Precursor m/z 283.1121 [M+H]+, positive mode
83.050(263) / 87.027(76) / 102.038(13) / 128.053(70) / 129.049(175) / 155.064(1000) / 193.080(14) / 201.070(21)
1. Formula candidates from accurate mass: C18H15FO2 (-2.8 ppm), C13H18N2O3S (+3.6 ppm), C13H18F4S (-6.1 ppm), C15H16F2O3 (-6.8 ppm), C10H16F2N2O5 (+7.4 ppm); 31 CHNOPSFCl formulas within 10 ppm
2. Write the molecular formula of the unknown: C13H18N2O3S
3. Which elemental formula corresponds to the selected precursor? C13H19N2O3S+
4. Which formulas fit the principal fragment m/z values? 155.064 C7H11N2S+; 129.049 C5H9N2S+; 83.050 C5H7O+
5. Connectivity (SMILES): Cc1nc(NC(=O)C(C)OC(=O)C2CC2C)sc1C
6. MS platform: Bruker timsTOF Pro 2
7. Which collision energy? 40 eV
8. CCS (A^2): 166.9
